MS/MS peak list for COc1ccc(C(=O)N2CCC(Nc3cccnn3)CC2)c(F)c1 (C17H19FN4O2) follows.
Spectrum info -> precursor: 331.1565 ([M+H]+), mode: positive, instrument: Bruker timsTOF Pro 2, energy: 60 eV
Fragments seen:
75.024 (2), 77.040 (10), 82.023 (4, C5H3F+), 95.030 (21, C6H4F+), 97.046 (5, C6H6F+), 110.017 (29), 125.041 (4, C7H6FO+), 138.012 (3), 153.035 (100, C8H6FO2+)
Ion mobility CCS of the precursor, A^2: 173.9
